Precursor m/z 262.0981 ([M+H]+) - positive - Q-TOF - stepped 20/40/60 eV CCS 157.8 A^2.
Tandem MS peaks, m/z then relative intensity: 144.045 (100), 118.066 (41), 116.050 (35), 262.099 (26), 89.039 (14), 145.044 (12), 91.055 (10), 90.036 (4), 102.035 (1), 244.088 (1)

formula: C16H11N3O
smiles: c1(C#N)ccccc1NC(=O)c1c[nH]c2ccccc12
